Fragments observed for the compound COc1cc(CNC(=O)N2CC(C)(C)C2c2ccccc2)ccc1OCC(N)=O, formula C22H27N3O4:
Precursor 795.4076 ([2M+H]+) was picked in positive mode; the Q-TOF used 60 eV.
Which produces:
Abundant [> 30 %] | 237.087 [C11H13N2O4+]	194.082 [C10H12NO3+]	192.066 [C10H10NO3+]	137.060 [C8H9O2+]
Less abundant [5–30 %] | 217.133 [C13H17N2O+]	188.108 [C12H14NO+]	131.049 [C9H7O+]	105.071 [C8H9+]
Ion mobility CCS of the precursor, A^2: 275.3
